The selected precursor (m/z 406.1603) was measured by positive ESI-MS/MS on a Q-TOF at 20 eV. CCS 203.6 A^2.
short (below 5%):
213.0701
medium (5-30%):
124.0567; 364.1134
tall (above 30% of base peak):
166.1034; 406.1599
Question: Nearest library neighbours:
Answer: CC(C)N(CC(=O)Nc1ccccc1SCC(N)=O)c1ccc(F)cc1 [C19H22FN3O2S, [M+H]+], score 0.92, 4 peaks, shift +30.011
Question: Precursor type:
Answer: [M+H]+
Question: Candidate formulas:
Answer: C20H24FN3O3S (+1.9 ppm), C17H28NO8P (-5.5 ppm), C14H24ClF4N5O2 (-6.0 ppm), C12H23F4N7O2S (-9.8 ppm); 134 CHNOPSFCl formulas within 10 ppm
Question: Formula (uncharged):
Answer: C20H24FN3O3S
Question: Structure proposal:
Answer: CC(C)N(CC(=O)N1c2ccc(S(N)(=O)=O)cc2CC1C)c1ccc(F)cc1
